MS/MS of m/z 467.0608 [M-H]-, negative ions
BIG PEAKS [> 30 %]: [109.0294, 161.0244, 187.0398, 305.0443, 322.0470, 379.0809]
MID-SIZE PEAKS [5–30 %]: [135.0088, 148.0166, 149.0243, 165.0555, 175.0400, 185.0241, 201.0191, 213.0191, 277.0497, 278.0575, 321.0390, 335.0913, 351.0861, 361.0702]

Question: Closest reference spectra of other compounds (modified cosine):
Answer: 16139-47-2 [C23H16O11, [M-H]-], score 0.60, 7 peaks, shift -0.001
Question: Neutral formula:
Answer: C23H16O11
Question: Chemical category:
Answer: Benzopyrans / 1-benzopyrans
Question: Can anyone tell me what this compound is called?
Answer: cromolyn
Question: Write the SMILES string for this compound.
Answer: O=C(O)c1cc(=O)c2c(OCC(O)COc3cccc4oc(C(=O)O)cc(=O)c34)cccc2o1
Question: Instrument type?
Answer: Orbitrap ID-X
Question: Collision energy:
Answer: 30% (normalized)
